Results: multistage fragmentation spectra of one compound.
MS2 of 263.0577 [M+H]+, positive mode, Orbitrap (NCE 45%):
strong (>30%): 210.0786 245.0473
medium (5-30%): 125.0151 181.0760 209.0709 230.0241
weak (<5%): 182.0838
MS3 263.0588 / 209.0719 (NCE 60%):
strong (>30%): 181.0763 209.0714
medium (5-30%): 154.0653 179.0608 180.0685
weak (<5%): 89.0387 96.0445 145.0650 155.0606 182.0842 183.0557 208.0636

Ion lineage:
C13H12ClN2O2+, minus ClH3O gives C13H9N2O+
Which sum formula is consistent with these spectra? C13H11ClN2O2. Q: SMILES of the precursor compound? Cc1c(Cl)cccc1Nc1ncccc1C(=O)O. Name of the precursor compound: Clonixin.
